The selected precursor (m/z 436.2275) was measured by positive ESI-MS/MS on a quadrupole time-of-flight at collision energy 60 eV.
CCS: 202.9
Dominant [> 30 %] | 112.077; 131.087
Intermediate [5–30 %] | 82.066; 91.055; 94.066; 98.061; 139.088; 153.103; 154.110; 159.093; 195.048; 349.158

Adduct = [M+H]+
Formula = C22H33N3O4S
Smiles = O=C(NCCN1CCOCC1)C1CCN(S(=O)(=O)c2ccc3c(c2)CCCC3)CC1
